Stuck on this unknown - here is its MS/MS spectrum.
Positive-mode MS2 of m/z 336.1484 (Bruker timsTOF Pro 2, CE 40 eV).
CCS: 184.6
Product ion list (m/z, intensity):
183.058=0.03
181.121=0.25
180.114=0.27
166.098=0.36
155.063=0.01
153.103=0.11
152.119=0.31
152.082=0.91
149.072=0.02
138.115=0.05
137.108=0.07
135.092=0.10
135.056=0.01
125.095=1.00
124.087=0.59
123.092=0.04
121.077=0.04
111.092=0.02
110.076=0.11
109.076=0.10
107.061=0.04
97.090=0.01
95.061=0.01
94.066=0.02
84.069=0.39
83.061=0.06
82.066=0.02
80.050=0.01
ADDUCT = [M+H]+
FORMULA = C17H22ClN3O2
GROUPS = amide; benzene ring; pyrazole; aryl chloride
SMILES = C(=O)(Nc1c(C)nn(C)c1C)C(C)Oc1cc(C)c(Cl)c(C)c1
NAME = 2-(4-chloro-3,5-dimethylphenoxy)-N-(1,3,5-trimethyl-1H-pyrazol-4-yl)propanamide
